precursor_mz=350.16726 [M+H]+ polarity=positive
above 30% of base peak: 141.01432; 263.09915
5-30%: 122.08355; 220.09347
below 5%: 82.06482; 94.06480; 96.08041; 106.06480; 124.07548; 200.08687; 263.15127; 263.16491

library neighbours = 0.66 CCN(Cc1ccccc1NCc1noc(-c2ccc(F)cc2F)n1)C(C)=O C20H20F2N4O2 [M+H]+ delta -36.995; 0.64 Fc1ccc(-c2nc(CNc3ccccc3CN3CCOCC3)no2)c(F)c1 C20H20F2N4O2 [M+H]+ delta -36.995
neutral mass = 349.1602
formula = C18H21F2N3O2
fragments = 263.09915 C14H13F2N2O+; 141.01432 C7H3F2O+; 122.08355 C7H10N2+
smiles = Fc1cccc(F)c1C(=O)NCC(c1cccn1C)N1CCOCC1
instrument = Orbitrap ID-X
collision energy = stepped or merged NCE 15/20/60
